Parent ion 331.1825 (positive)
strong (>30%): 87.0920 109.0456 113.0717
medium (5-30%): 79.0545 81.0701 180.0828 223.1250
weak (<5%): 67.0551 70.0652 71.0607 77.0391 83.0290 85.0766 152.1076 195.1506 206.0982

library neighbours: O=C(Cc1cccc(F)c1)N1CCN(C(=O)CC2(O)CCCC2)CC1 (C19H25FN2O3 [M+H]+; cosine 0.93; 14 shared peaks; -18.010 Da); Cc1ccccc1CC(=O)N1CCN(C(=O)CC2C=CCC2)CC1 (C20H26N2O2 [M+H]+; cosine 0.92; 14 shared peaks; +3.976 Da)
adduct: [M+H-H2O]+
candidate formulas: C14H28F4N2OS (-0.2 ppm), C14H29ClN6S (-1.5 ppm), C19H25FN2O3 (+2.5 ppm), C19H28N2O2S (-3.9 ppm), C17H24F4N2O (+9.5 ppm); 41 CHNOPSFCl formulas within 10 ppm
formula: C19H25FN2O3
smiles: O=C(Cc1ccc(F)cc1)N1CCN(C(=O)CC2(O)CCCC2)CC1
instrument: Bruker timsTOF Pro 2
collision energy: 40 eV
ccs: 180.8
